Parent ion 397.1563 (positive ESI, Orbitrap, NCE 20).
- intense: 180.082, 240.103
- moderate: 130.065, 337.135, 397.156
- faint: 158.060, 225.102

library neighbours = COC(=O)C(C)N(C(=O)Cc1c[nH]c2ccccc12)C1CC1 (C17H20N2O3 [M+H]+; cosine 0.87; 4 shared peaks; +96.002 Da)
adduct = [M+H]+
formula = C22H21FN2O4
smiles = COC(=O)C1CC(Oc2ccccc2F)CN1C(=O)Cc1c[nH]c2ccccc12
